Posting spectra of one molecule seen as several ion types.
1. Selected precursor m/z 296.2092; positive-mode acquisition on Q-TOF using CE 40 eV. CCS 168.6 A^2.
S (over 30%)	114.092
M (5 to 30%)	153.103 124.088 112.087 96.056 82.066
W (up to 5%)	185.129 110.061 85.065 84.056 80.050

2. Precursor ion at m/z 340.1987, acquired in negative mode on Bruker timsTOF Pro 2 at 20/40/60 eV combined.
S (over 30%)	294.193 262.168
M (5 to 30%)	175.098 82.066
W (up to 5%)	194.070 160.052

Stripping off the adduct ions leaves 295.2019 from 296.2092 as [M+H]+; 295.2005 from 340.1987 as [M+HCOO]-.
formula	C14H25N5O2
fragments	from the [M+H]+ precursor, 153.103 C8H13N2O+; 124.088 C6H10N3+; 114.092 C6H12NO+; 96.056 C4H6N3+; 82.066 C5H8N+
smiles	CCn1nnc(C)c1CN1CCCC1(COC)C(=O)NC
name	1-[(1-ethyl-4-methyl-1H-1,2,3-triazol-5-yl)methyl]-2-(methoxymethyl)-N-methylpyrrolidine-2-carboxamide
